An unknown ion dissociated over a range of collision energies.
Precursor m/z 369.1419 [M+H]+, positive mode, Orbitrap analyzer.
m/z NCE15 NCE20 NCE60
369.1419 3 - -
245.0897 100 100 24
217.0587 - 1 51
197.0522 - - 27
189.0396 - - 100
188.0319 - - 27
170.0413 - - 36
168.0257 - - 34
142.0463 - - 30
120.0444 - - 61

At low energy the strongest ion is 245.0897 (C11H12F3N2O+), but at high energy 189.0396 (C8H6F3NO+) outgrows it.
- Annotate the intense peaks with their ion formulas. 245.0897 C11H12F3N2O+; 217.0587 C9H8F3N2O+; 197.0522 C9H7F2N2O+; 189.0396 C8H6F3NO+; 188.0319 C8H5F3NO+; 170.0413 C8H6F2NO+; 168.0257 C8H4F2NO+; 120.0444 C7H6NO+
- Elemental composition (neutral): C18H19F3N2O3
- Putative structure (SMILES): COc1ccc(OCCCn2nc(C3CC3)cc(C(F)(F)F)c2=O)cc1
